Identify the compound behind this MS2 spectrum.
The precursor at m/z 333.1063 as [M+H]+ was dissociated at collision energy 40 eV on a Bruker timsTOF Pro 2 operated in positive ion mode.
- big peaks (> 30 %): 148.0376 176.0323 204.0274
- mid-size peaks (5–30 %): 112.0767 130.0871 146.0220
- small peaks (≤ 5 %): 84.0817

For [M+H]+ the neutral molecule weighs 333.1063 - 1.0073 = 332.0990.
79 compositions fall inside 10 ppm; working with C14H15F3N2O4 (+1.9 ppm; RDBE 7).
So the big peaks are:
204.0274 C8H5F3NO2+, loss of C6H11NO2
176.0323 C7H5F3NO+, loss of C7H11NO3
148.0376 C6H5F3N+, loss of C8H11NO4
146.0220 C6H3F3N+, loss of C8H13NO4
130.0871 C6H12NO2+, loss of C8H4F3NO2
112.0767 C6H10NO+, loss of C8H6F3NO3
Our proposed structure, O=C(O)C1CCN(C(=O)Cn2cccc(C(F)(F)F)c2=O)CC1, matches the formula C14H15F3N2O4.
